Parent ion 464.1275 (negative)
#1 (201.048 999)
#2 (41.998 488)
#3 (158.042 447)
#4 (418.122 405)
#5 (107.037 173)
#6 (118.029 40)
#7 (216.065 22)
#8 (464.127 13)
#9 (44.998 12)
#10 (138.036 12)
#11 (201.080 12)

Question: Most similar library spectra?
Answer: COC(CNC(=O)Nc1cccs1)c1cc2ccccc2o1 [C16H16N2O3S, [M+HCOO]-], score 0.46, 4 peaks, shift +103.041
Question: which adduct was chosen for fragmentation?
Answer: [M+HCOO]-
Question: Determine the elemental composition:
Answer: C20H19F2N3O5
Question: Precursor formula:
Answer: C21H20F2N3O7-
Question: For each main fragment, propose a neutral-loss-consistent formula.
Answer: 418.122 C20H18F2N3O5-, 201.048 C8H7F2N2O2-, 118.029 C7H4NO-, 107.037 C6H5NO-, 41.998 CNO-
Question: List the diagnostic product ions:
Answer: 41.998 = cyanate
Question: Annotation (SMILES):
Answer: O=C(Nc1ccc(OC(F)F)cc1)NC1CC(=O)N(c2ccc3c(c2)OCCO3)C1
Question: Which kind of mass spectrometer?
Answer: Orbitrap ID-X
Question: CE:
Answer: stepped or merged NCE 15/20/60
